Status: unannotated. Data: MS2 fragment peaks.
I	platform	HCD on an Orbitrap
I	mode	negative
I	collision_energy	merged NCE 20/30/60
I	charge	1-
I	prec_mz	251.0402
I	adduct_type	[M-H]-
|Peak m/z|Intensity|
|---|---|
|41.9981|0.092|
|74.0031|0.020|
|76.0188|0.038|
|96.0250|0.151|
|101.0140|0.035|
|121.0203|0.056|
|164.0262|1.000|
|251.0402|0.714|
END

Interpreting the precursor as [M-H]- gives M = 251.0402 + 1.0073, i.e. 252.0475 Da.
Candidates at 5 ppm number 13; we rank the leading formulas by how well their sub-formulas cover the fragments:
C10H9FN4OS -2.5 ppm, 100%
C13H8N4S +2.0 ppm, 79%
C12H10ClFN2O +3.6 ppm, 28%
C11H10FN2O2P +4.3 ppm, 28%
C7H7F3N4O3 +1.8 ppm, 26%
Alternative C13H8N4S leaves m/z 96.0250 unexplained; C10H9FN4OS annotates it as C5H3FN-.
Formula C10H9FN4OS matches the most product ion signal (-2.5 ppm, 8 rings plus double bonds).
Fragment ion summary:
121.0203 C6H2FN2-, loss of C4H6N2OS
101.0140 C6HN2-, loss of C4H7FN2OS
96.0250 C5H3FN-, loss of C5H5N3OS
76.0188 C5H2N-, loss of C5H6FN3OS
41.9981 CNO-, loss of C9H8FN3S; cyanate
Cleavage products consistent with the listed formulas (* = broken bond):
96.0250 *c1ccc(F)nc1
76.0188 *c1ccc(*)nc1
The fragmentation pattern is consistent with CCc1nnc(NC(=O)c2ccc(F)nc2)s1, formula C10H9FN4OS.
